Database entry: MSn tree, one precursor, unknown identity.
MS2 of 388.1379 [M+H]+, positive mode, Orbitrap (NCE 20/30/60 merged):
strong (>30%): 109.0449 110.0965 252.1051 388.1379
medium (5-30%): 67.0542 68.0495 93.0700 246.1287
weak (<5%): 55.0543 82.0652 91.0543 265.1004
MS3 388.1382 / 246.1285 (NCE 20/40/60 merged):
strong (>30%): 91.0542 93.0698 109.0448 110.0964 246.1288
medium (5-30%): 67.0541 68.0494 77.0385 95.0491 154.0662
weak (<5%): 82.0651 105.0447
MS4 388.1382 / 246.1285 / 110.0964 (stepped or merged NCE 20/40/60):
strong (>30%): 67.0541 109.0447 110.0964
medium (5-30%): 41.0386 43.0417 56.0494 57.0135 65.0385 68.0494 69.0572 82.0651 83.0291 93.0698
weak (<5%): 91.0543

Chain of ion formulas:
C21H23FNO3S+, minus C6H6O2S gives C15H17FNO+, minus C8H5FO gives C7H12N+
Formula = C21H22FNO3S
Smiles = O=C(Cc1ccc(F)cc1)N1C2CCC1CC(S(=O)(=O)c1ccccc1)C2
